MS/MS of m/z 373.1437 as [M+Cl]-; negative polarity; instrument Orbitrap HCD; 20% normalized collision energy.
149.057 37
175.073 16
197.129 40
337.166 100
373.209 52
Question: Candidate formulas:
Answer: C19H22N4O2 (+0.1 ppm), C16H26ClF3N2 (+1.9 ppm), C16H23FN4O3 (-3.3 ppm); 20 CHNOPSFCl formulas within 5 ppm
Question: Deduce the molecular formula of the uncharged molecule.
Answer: C19H22N4O2
Question: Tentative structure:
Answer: C1C(C(=O)NC(CO)Cc2c[nH]c3ccccc23)CCc2nccn21
